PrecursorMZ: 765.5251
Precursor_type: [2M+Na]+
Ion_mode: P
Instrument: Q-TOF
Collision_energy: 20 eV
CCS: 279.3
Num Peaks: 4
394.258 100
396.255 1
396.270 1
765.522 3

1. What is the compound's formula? C21H33N5O
2. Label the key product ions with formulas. 394.258 C21H33N5NaO+
